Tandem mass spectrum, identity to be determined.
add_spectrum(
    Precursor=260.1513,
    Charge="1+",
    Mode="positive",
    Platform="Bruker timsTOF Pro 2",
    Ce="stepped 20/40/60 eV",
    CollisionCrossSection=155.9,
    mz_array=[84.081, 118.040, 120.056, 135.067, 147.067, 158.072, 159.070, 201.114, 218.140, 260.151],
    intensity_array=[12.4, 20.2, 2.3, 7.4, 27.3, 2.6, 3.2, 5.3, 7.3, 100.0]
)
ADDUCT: [M+H]+
PRECURSOR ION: C13H18N5O+
FRAGMENTS: 147.067 C7H7N4+; 118.040 C6H4N3+; 84.081 C5H10N+
FORMULA: C13H17N5O
RDBE: 8
SMILES: CC(=O)N1CCC(CNc2ncnc3[nH]ccc23)C1
